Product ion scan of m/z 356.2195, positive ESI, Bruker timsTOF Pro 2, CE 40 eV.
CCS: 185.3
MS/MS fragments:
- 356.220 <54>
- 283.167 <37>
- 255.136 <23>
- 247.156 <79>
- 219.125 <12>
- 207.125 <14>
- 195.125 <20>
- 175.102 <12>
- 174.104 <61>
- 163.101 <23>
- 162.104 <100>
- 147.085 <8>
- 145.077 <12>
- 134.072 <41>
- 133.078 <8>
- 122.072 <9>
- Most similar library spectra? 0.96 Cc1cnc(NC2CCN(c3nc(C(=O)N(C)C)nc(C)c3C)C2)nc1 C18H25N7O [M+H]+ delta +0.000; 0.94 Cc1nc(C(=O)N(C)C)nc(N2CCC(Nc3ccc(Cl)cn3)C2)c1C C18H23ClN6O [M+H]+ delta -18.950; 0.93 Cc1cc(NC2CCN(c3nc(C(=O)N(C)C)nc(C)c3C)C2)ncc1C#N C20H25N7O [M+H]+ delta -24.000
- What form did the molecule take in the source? [M+H]+
- Empirical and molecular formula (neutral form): C18H25N7O
- State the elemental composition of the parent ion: C18H26N7O+
- Proposed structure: Cc1ccnc(NC2CCN(c3nc(C(=O)N(C)C)nc(C)c3C)C2)n1
- Name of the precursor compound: N,N,4,5-tetramethyl-6-[(3R)-3-[(4-methylpyrimidin-2-yl)amino]pyrrolidin-1-yl]pyrimidine-2-carboxamide
